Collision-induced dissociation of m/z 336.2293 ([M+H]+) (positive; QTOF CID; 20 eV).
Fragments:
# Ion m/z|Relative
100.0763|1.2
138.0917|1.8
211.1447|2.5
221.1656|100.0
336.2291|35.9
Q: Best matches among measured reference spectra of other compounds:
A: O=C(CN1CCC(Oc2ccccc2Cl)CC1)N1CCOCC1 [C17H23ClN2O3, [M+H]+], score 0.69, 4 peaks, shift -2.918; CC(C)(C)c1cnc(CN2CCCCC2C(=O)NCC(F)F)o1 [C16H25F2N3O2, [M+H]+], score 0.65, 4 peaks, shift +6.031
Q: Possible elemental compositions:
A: C18H29N3O3 (+3.4 ppm), C16H31F2N3S (+4.0 ppm), C12H30N7O2P (+6.5 ppm), C13H27F2N7O (-7.4 ppm); 16 CHNOPSFCl formulas within 10 ppm
Q: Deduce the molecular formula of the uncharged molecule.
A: C18H29N3O3
Q: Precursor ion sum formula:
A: C18H30N3O3+
Q: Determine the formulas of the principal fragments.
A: 221.1656 C13H21N2O+
Q: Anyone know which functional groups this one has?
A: amide, tertiary amine, piperidine, morpholine
Q: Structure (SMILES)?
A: CC(C)(C)c1cnc(CN2CCCCC2C(=O)N2CCOCC2)o1
